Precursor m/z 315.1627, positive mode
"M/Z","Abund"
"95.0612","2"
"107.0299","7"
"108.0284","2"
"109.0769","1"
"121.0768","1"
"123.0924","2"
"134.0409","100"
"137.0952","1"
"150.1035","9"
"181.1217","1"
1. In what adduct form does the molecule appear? [M+H]+
2. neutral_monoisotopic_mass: 314.1543
3. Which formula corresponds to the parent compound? C17H19FN4O
4. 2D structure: CCn1cc(C2CN(Cc3ccc(F)c(C#N)c3)CCO2)cn1
5. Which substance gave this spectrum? 5-{[2-(1-ethyl-1H-pyrazol-4-yl)morpholin-4-yl]methyl}-2-fluorobenzonitrile
6. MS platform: Bruker timsTOF Pro 2
7. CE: 40 eV
8. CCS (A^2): 184.3
